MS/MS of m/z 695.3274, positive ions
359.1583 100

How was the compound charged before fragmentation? [2M+Na]+
Uncharged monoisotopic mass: 336.1685
Q: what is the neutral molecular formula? C17H24N2O5
Peak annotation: 359.1583 C17H24N2NaO5+
Determine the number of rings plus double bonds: 7
Which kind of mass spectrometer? Bruker timsTOF Pro 2
Energy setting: 60 eV
CCS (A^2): 251.1
